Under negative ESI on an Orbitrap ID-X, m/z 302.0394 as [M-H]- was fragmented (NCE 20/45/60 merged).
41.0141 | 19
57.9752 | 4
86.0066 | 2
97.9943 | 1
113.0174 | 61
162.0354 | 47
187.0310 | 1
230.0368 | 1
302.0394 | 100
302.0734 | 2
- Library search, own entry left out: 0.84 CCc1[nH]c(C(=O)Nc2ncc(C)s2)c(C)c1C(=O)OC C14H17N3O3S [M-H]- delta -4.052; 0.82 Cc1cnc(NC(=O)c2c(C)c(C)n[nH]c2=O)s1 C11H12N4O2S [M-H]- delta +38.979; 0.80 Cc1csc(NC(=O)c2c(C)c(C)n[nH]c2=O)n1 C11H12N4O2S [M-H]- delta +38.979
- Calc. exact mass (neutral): 303.0478
- From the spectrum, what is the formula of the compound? C14H10FN3O2S
- Note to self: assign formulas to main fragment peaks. 113.0174 C4H5N2S-
- Can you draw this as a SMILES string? Cc1cnc(NC(=O)c2c[nH]c3c(F)cccc3c2=O)s1
